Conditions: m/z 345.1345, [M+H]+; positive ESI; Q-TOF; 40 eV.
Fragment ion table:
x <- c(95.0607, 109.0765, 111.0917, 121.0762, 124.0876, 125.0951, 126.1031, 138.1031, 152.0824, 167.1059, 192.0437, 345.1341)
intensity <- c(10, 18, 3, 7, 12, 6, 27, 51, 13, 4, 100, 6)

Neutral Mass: 344.1260
Precursor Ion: C15H17F4N4O+
Fragments: 192.0437 C8H6F4N+, 152.0824 C7H10N3O+, 138.1031 C7H12N3+, 126.1031 C6H12N3+, 109.0765 C6H9N2+
Formula: C15H16F4N4O
Rdbe: 8
Groups: amide; aniline nitrogen; benzene ring; pyrazole; trifluoromethyl; aryl fluoride
Smiles: Cc1nn(C)c(C)c1NC(=O)CNc1ccc(F)c(C(F)(F)F)c1
Name: 2-{[4-fluoro-3-(trifluoromethyl)phenyl]amino}-N-(1,3,5-trimethyl-1H-pyrazol-4-yl)acetamide
